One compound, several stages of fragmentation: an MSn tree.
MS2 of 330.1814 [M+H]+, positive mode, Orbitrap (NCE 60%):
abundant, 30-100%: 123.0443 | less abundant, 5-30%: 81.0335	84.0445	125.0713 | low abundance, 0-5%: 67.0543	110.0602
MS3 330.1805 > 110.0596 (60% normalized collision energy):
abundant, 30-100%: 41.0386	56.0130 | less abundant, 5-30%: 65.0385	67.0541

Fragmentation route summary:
C18H24N3O3+ -(C12H16N2O2)-> C6H8NO+
1. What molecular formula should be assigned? C18H23N3O3
2. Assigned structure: Cc1cc(OC2CCN(C(=O)c3cc(C)oc3C)CC2)nc(C)n1
